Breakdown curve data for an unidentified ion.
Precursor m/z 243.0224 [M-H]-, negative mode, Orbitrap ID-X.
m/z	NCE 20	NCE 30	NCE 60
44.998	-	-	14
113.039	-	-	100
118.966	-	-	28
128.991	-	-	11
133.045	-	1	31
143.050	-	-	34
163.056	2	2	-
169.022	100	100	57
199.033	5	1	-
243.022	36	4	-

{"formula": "C11H10ClFO3", "smiles": "O=C(O)C1CCOC1c1ccc(Cl)c(F)c1"}
